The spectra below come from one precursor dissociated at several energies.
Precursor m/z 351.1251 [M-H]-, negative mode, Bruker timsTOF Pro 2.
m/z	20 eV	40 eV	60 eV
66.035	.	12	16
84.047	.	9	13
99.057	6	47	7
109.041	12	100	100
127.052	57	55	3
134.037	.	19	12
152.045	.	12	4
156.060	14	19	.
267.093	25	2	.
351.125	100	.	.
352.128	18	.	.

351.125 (C14H19N6O3S-) is most intense at low collision energy but is overtaken by 109.041 (C5H5N2O-) at high collision energy.
fragments	267.093 C11H15N4O2S-, 156.060 C6H10N3S-, 152.045 C6H6N3O2-, 134.037 C6H4N3O-, 127.052 C5H7N2O2-, 109.041 C5H5N2O-, 99.057 C4H7N2O-, 84.047 C4H6NO-
formula	C14H20N6O3S
smiles	Cc1noc(C2CC(O)CN2C(=O)Nc2nnc(CC(C)C)s2)n1
